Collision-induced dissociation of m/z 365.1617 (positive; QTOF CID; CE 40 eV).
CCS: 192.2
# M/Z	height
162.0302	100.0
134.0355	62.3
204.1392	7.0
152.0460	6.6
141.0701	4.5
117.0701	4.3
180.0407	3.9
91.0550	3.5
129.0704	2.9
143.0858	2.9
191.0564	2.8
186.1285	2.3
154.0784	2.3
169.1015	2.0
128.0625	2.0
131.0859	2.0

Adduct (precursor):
[M+H]+
Candidate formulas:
C20H20N4O3 (+2.4 ppm), C14H28ClF3N2OS (-5.1 ppm), C9H26ClFN8O2S (-7.6 ppm), C13H25FN6OS2 (+7.9 ppm); 81 CHNOPSFCl formulas within 10 ppm
Candidate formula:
C20H20N4O3
Major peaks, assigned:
204.1392 C13H18NO+, 162.0302 C7H4N3O2+, 141.0701 C11H9+, 134.0355 C6H4N3O+, 117.0701 C9H9+
Which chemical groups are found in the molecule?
amide; benzene ring; pyridine; pyrrolidine; imidazole
Suggested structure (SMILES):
O=C(c1ccc2[nH]c(=O)[nH]c2n1)N1CC(c2ccccc2)C2COCCC21
